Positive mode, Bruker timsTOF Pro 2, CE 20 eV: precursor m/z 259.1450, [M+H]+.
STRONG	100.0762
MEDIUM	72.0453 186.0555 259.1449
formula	C15H18N2O2
smiles	CCN(CC)C(=O)Oc1cccc2ccc(C)nc12
